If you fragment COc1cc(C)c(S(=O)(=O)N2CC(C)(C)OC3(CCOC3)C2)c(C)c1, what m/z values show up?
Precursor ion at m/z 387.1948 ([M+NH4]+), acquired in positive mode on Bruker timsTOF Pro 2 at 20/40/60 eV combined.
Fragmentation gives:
[183.048, 100]
[103.056, 92]
[370.166, 83]
[282.118, 81]
[300.121, 71]
[171.128, 68]
[264.110, 10]
[135.079, 10]
CCS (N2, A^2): 282.5
